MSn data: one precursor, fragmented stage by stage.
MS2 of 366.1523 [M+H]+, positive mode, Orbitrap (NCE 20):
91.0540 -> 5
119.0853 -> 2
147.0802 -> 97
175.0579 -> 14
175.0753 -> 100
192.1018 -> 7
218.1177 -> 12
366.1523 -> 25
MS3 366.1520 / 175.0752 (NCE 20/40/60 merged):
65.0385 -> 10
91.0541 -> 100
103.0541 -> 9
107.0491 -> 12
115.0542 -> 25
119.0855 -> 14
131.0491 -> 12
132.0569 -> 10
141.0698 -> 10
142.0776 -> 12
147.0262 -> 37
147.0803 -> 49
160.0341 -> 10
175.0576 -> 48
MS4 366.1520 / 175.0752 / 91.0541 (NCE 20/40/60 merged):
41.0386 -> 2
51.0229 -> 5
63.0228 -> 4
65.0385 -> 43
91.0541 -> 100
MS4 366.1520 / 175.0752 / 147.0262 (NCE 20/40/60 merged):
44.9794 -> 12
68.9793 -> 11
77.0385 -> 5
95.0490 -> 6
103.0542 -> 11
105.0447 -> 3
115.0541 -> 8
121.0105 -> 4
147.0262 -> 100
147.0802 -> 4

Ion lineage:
C22H24NO2S+, minus C11H13NS gives C11H11O2+, minus C4H4O2 gives C7H7+
{"formula": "C22H23NO2S", "smiles": "COc1ccccc1C1(C(=O)NC(C)Cc2csc3ccccc23)CC1", "name": "N-[1-(1-Benzothiophen-3-yl)propan-2-yl]-1-(2-methoxyphenyl)cyclopropane-1-carboxamide"}
